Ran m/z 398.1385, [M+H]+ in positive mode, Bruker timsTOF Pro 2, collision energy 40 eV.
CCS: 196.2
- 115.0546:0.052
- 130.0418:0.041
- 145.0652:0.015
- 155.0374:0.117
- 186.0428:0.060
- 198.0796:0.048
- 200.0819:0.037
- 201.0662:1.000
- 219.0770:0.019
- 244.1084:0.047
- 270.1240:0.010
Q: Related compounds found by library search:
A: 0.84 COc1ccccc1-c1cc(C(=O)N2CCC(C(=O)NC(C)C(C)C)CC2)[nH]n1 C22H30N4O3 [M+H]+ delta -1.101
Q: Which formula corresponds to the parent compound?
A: C20H20ClN5O2
Q: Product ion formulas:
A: 244.1084 C13H14N3O2+, 201.0662 C11H9N2O2+, 200.0819 C11H10N3O+, 198.0796 C9H13ClN3+, 155.0374 C7H8ClN2+
Q: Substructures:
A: amide, methoxy, benzene ring, pyridine, piperazine, pyrazole, aryl chloride
Q: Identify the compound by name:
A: 1-(3-chloropyridin-2-yl)-4-[3-(2-methoxyphenyl)-1H-pyrazole-5-carbonyl]piperazine
Q: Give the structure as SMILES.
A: COc1ccccc1-c1cc(C(=O)N2CCN(c3ncccc3Cl)CC2)[nH]n1
